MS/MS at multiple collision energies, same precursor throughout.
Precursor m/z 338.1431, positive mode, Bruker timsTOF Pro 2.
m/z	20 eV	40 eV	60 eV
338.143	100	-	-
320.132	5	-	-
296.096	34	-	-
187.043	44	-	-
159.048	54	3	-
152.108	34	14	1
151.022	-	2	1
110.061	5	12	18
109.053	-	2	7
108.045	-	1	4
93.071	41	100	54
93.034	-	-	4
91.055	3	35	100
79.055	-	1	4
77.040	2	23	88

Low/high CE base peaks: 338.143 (C17H24NO4S+) / 91.055 (C7H7+).
Which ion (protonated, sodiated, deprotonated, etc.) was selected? [M+H]+
Which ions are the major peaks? 296.096 C14H18NO4S+, 187.043 C8H11O3S+, 159.048 C7H11O2S+, 152.108 C9H14NO+, 110.061 C6H8NO+, 93.071 C7H9+, 91.055 C7H7+, 77.040 C6H5+
Which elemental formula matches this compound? C17H23NO4S
Molecular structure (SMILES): CC(C)Oc1ccc(NC(=O)C2CC23CCS(=O)(=O)CC3)cc1
